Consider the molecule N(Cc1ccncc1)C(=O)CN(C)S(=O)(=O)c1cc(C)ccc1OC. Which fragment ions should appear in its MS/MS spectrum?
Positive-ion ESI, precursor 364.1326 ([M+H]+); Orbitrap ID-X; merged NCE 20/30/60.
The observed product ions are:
<mz>44.0494</mz><i>9.8</i> = C2H6N+
<mz>91.0540</mz><i>13.2</i> = C7H7+
<mz>93.0571</mz><i>37.8</i> = C6H7N+
<mz>93.0696</mz><i>12.2</i> = C7H9+
<mz>95.0489</mz><i>4.1</i>
<mz>106.0649</mz><i>9.2</i>
<mz>107.0602</mz><i>9.1</i> = C6H7N2+
<mz>108.0680</mz><i>19.5</i> = C6H8N2+
<mz>109.0646</mz><i>6.5</i> = C7H9O+
<mz>119.0602</mz><i>8.5</i> = C7H7N2+
<mz>135.0551</mz><i>10.3</i> = C7H7N2O+
<mz>149.0708</mz><i>6.0</i> = C8H9N2O+
<mz>185.0268</mz><i>11.0</i> = C8H9O3S+
<mz>203.0373</mz><i>7.3</i>
<mz>228.0690</mz><i>13.6</i> = C10H14NO3S+
<mz>364.1322</mz><i>100.0</i> = C17H22N3O4S+
